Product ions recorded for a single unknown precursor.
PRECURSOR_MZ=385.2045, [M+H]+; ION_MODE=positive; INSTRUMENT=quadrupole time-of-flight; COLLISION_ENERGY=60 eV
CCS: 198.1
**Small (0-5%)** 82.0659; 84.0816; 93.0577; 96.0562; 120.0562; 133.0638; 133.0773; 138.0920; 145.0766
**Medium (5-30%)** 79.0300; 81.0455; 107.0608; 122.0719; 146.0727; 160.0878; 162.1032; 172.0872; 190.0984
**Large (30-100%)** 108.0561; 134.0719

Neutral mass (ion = [M+H]+): 385.2045 - 1.0073 = 384.1972 Da.
formula_candidates=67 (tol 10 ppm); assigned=C21H25FN4O2; error=+2.8 ppm; rdbe=11
Identify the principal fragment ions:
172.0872 C10H10N3+, loss of C11H16FNO2
133.0638 C9H9O+, loss of C12H17FN4O
108.0561 C5H6N3+, loss of C16H20FNO2
107.0608 C6H7N2+, loss of C15H19FN2O2
84.0816 C5H10N+, loss of C16H16FN3O2; tetrahydropyridinium (piperidine type)
82.0659 C5H8N+, loss of C16H18FN3O2
The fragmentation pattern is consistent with O(c1ccc(F)cc1)C1CCN(C(=O)C2CCN(c3cnccn3)CC2)CC1, formula C21H25FN4O2.
